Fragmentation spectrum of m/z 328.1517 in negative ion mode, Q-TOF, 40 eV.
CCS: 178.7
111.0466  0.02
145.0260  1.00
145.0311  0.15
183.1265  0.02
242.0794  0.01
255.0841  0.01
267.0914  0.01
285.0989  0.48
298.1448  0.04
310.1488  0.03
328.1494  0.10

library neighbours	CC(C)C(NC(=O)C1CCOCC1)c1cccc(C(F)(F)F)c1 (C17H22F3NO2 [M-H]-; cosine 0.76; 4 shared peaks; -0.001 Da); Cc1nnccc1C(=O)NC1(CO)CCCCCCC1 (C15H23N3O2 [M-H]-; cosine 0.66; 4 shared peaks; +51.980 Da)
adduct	[M-H]-
neutral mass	329.1603
formula	C17H22F3NO2
precursor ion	C17H21F3NO2-
groups	amide, benzene ring, trifluoromethyl
smiles	CCCC(NC(=O)C1CCOCC1)c1cccc(C(F)(F)F)c1
